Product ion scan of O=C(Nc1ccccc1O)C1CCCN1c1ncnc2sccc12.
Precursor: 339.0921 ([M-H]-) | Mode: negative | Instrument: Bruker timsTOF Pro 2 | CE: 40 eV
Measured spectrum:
strong (>30%): 108.046
medium (5-30%): 102.035 107.037 134.026 135.006 271.122
weak (<5%): 202.021
